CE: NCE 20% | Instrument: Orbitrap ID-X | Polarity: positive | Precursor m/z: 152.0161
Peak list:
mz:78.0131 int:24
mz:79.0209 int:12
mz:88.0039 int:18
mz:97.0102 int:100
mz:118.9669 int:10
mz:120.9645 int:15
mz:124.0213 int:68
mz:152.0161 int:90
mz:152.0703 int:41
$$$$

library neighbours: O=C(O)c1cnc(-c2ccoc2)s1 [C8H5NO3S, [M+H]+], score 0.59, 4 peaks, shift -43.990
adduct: [M+H-H2O]+
neutral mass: 169.0197
formula: C7H7NO2S
fragments: 124.0213 C6H6NS+
smiles: O=C(O)c1scnc1C1CC1
